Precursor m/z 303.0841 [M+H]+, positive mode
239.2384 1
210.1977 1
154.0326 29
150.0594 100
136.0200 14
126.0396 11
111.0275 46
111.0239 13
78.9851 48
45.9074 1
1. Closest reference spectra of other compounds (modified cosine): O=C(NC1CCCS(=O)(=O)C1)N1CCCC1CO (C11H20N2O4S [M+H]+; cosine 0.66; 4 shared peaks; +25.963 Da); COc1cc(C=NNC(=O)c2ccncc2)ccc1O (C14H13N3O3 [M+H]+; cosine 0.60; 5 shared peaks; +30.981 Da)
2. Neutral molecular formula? C12H18N2O3S2
3. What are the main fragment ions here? 154.0326 C7H8NOS+; 150.0594 C5H12NO2S+; 136.0200 C7H6NS+; 111.0275 C6H7S+; 78.9851 CH3O2S+
4. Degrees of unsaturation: 5
5. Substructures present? sulfone; urea; thiophene
6. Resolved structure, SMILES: CC1CS(=O)(=O)CCN1C(=O)NCCc1cccs1
7. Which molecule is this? 3-methyl-1,1-dioxo-N-[2-(thiophen-2-yl)ethyl]-1lambda6-thiomorpholine-4-carboxamide
8. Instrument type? Bruker timsTOF Pro 2
9. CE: 40 eV
10. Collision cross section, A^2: 236.5
